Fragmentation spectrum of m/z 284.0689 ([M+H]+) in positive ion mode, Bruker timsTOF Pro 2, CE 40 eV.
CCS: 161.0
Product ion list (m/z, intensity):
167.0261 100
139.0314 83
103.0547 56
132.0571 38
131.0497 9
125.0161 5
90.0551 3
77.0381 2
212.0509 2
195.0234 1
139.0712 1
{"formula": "C13H14ClNO4", "smiles": "O=C(O)CCNC(=O)C1COc2ccc(Cl)cc2C1", "name": "3-[(6-chloro-3,4-dihydro-2H-1-benzopyran-3-yl)formamido]propanoic acid"}
